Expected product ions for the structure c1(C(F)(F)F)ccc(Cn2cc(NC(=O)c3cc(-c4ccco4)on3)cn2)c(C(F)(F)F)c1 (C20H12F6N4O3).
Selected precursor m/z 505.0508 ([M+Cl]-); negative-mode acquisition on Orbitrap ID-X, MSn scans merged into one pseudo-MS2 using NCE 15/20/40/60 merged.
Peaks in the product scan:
strong (>30%): 65.998 [C3NO-] 134.025 [C7H4NO2-]
medium (5-30%): 49.008 [C4H-] 67.019 [C4H3O-] 90.035 [C6H4N-]
weak (<5%): 41.003 64.019 [C4H2N-] 92.014 300.024 403.063 [C16H9F6N4O2-]
